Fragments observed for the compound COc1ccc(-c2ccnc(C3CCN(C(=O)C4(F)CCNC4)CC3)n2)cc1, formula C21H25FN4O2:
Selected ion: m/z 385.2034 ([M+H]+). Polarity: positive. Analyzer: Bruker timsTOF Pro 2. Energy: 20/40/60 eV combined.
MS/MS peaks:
strong (>30%): 253.1341 270.1598 [C16H20N3O+] 296.1398 [C17H18N3O2+] 385.2040 [C21H26FN4O2+]
medium (5-30%): 96.0447 [C5H6NO+] 210.1160 224.0947 [C14H12N2O+] 225.1021 [C14H13N2O+] 237.1022 [C15H13N2O+] 238.1102 [C15H14N2O+] 239.1168 [C15H15N2O+] 268.1446 [C16H18N3O+] 282.1597 [C17H20N3O+] 356.1777 [C20H23FN3O2+]
weak (<5%): 133.0652 209.0708 [C13H9N2O+] 209.1078 [C14H13N2+] 210.0793 [C13H10N2O+] 223.0867 [C14H11N2O+] 227.1171 [C14H15N2O+]
